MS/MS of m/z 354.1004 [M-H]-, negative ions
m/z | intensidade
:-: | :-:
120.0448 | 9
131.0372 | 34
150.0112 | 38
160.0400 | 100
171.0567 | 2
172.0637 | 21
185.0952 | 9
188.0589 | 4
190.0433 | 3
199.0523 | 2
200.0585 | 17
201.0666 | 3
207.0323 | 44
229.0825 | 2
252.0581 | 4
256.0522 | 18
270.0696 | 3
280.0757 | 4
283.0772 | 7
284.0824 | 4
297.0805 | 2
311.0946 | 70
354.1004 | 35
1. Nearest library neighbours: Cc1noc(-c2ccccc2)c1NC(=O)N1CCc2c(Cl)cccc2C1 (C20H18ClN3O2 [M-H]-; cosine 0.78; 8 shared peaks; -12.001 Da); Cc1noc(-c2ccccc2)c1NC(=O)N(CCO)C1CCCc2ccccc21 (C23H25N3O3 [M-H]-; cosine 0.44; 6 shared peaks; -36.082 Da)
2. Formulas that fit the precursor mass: C19H18ClN3O2 (-3.0 ppm), C13H23Cl2F4NO (-4.5 ppm), C14H21ClF3N3S (-5.6 ppm), C9H19ClFN9OS (-8.2 ppm), C14H18ClN5O4 (+8.3 ppm); 82 CHNOPSFCl formulas within 10 ppm
3. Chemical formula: C19H18ClN3O2
4. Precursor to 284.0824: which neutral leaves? CH7ClO
5. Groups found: urea, benzene ring, aryl chloride
6. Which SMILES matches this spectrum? Cc1noc(-c2ccccc2)c1NC(=O)N(C)Cc1cccc(Cl)c1
7. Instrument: Bruker timsTOF Pro 2
8. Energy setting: 20 eV
9. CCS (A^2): 196.4
